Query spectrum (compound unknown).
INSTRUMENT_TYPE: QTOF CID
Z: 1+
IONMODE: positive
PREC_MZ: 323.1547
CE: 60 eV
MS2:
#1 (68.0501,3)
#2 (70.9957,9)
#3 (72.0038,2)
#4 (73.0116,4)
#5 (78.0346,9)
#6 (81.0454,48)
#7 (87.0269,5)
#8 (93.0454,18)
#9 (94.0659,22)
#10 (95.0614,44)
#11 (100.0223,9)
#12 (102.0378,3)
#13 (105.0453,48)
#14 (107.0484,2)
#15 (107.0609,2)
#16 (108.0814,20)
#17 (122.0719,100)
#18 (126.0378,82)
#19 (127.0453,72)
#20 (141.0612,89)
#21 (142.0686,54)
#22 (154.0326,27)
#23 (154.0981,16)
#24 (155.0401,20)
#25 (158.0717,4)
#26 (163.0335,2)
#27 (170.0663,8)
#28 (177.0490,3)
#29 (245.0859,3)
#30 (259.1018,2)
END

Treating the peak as [M+H]+ leaves a neutral of 323.1547 - 1.0073 = 322.1474 Da.
Accurate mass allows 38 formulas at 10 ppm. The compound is C15H22N4O2S (+3.3 ppm, 7 rings plus double bonds).
Key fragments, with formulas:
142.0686 C7H12NS+, loss of C8H11N3O2
141.0612 C7H11NS+, loss of C8H12N3O2
127.0453 C6H9NS+, loss of C9H14N3O2
126.0378 C6H8NS+, loss of C9H15N3O2
122.0719 C6H8N3+, loss of C9H15NO2S
These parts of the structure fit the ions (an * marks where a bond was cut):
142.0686 *C(*)c1csc(C(C)C)n1
141.0612 *C(*)c1csc(C(C)C)n1
127.0453 *c1csc(C(C)C)n1
126.0378 *c1csc(C(C)C)n1
Record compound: 2-{[2-(methoxymethyl)-6-methylpyrimidin-4-yl]amino}-2-[2-(propan-2-yl)-1,3-thiazol-4-yl]ethan-1-ol [C15H22N4O2S] COCc1nc(C)cc(NC(CO)c2csc(C(C)C)n2)n1
